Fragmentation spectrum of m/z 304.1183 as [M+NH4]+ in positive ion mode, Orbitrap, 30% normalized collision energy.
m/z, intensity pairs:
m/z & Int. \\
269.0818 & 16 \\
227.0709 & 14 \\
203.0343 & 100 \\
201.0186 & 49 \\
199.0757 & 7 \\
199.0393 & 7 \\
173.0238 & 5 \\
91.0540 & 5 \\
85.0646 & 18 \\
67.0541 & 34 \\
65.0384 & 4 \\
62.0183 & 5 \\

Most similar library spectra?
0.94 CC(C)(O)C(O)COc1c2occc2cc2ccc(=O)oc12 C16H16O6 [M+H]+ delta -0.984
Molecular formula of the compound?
C16H14O5
Interpreted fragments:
269.0818 C16H13O4+; 227.0709 C14H11O3+; 203.0343 C11H7O4+; 201.0186 C11H5O4+; 199.0393 C12H7O3+; 173.0238 C10H5O3+; 85.0646 C5H9O+; 67.0541 C5H7+
Class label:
Furanocoumarins
What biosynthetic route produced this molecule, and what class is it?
Shikimates and Phenylpropanoids / Coumarins / Furocoumarins
Propose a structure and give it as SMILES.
CC1(C)OC1COc1c2occc2cc2ccc(=O)oc12
Annotated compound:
Heraclenin
The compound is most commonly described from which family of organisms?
Apiaceae
